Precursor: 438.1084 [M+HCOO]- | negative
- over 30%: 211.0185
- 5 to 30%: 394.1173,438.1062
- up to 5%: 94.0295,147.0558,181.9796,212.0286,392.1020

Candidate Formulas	C16H19N5O5S (-1.3 ppm), C13H26ClFNO7P (-4.4 ppm), C17H15N9OS (-4.7 ppm); 149 CHNOPSFCl formulas within 10 ppm
Formula	C16H19N5O5S
Fragments	394.1173 C16H20N5O5S-; 392.1020 C16H18N5O5S-; 211.0185 C8H7N2O3S-
Neutral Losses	CH2O2 (formic acid from the adduct) to 392.1020
Smiles	CCc1noc(C2CC(O)CN2S(=O)(=O)c2cnc3onc(CC)c3c2)n1
Instrument	Bruker timsTOF Pro 2
Collision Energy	20 eV
Ccs	196.1
